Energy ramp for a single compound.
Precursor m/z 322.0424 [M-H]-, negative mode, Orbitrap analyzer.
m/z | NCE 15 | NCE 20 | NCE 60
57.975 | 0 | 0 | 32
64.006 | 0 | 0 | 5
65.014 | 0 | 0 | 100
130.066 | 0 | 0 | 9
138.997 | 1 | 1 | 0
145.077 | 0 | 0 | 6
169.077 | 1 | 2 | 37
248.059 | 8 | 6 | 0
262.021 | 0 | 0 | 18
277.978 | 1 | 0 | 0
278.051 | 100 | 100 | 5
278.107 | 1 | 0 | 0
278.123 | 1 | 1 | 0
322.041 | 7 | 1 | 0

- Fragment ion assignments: 278.051 C13H13ClN3S-, 262.021 C12H9ClN3S-
- Anyone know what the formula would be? C14H14ClN3O2S
- What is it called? Pirinixic acid
- Annotation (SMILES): Cc1cccc(Nc2cc(Cl)nc(SCC(=O)O)n2)c1C
